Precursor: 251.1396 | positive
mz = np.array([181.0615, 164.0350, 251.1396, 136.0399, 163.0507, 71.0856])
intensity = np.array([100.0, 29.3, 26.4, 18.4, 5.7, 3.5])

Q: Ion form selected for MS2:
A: [M+H]+
Q: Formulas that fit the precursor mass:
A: C10H19FN2O4 (-2.2 ppm), C13H18N2O3 (+2.3 ppm), C11H23O4P (-4.3 ppm); 10 CHNOPSFCl formulas within 10 ppm
Q: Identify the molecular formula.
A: C13H18N2O3
Q: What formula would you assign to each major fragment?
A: 181.0615 C8H9N2O3+; 164.0350 C8H6NO3+; 163.0507 C8H7N2O2+; 136.0399 C7H6NO2+; 71.0856 C5H11+
Q: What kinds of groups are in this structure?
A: carboxylic acid; amide; pyridine
Q: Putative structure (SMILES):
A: Cc1nc(C(=O)NC(C)C(C)C)ccc1C(=O)O
Q: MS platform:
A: Bruker timsTOF Pro 2
Q: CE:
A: 20 eV
Q: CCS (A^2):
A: 161.8
